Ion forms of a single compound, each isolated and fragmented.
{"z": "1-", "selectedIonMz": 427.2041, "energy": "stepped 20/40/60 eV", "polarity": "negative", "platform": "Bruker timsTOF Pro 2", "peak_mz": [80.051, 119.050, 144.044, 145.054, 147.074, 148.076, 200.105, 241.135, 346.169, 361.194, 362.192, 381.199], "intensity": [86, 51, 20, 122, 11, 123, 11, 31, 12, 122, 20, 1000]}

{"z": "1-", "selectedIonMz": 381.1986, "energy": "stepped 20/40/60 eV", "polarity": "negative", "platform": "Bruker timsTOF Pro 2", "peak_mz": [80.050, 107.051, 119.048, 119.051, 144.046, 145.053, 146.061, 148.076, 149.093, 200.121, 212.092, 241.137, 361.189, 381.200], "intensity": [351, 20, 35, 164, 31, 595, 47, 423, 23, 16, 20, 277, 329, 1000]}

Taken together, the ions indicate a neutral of 382.2059 from 427.2041 as [M+HCOO]-; 382.2059 from 381.1986 as [M-H]-.
Q: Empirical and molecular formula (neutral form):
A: C23H27FN2O2
Q: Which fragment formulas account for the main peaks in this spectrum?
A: from the [M+HCOO]- precursor, 381.199 C23H26FN2O2-, 148.076 C9H10NO-, 145.054 C9H7NO-, 119.050 C8H7O-, 80.051 C5H6N-
Q: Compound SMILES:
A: Cc1cc(C)cc(C(=O)N2CCCC(C(=O)NC(C)c3ccccc3F)C2)c1
Q: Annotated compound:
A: 1-(3,5-dimethylbenzoyl)-N-[1-(2-fluorophenyl)ethyl]piperidine-3-carboxamide
